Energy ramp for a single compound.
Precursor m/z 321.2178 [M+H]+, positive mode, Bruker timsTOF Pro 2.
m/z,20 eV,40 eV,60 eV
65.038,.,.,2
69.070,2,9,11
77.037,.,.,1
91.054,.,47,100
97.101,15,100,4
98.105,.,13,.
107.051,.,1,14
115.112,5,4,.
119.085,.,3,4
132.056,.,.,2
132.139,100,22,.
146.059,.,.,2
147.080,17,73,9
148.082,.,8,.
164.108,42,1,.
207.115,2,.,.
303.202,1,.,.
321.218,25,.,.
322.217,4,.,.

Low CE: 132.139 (C7H18NO+) most intense. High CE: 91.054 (C7H7+) most intense.
Fragments	164.108 C10H14NO+, 147.080 C10H11O+, 132.139 C7H18NO+, 107.051 C7H7O+, 97.101 C7H13+, 91.054 C7H7+, 69.070 C5H9+
Formula	C18H28N2O3
Smiles	CC(NC(=O)NC(CCO)C(C)(C)C)C1COc2ccccc21
